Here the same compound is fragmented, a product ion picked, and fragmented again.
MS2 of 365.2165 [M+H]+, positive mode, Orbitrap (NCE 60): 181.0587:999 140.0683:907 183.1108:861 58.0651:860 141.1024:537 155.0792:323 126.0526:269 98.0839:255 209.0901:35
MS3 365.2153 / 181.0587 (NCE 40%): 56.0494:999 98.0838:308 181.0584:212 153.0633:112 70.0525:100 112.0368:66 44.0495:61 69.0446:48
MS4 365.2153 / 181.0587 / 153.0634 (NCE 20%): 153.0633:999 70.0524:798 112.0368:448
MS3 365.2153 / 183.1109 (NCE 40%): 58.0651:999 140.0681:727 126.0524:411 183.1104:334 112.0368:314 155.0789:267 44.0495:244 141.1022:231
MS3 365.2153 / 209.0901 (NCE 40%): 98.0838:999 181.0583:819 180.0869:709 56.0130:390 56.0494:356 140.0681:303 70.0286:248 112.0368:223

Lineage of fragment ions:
C16H28F3N4O2+, minus C10H20N2O gives C6H8F3N2O+, minus CO gives C5H8F3N2+
C16H28F3N4O2+, minus C9H14N2O2 gives C7H14F3N2+
C16H28F3N4O2+, minus C8H16N2O gives C8H12F3N2O+
Determine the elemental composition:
C16H27F3N4O2
Best-matching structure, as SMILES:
CC(=O)N1CCC(CNC(=O)N2CCCN(CC(F)(F)F)CC2)CC1
